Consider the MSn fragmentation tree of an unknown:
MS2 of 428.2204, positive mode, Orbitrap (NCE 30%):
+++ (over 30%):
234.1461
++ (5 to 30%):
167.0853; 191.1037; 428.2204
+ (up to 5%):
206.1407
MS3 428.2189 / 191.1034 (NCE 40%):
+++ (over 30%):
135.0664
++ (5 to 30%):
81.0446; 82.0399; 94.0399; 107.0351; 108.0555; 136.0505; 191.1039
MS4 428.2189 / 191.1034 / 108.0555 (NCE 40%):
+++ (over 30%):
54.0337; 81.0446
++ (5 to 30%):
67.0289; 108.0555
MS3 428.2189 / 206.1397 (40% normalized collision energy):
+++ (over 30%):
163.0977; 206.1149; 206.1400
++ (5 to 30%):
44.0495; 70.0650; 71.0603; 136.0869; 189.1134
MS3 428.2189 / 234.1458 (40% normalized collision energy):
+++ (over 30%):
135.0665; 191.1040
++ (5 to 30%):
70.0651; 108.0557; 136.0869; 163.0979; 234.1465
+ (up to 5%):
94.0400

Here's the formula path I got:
C24H26N7O+, minus C16H15NO gives C8H11N6+
C24H26N7O+, minus C14H10O gives C10H16N7+
Note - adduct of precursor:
[M+H]+
Give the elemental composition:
C24H25N7O
Structure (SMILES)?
CCn1nnc2c(N3CCN(C(=O)Cc4ccc(-c5ccccc5)cc4)CC3)ncnc21
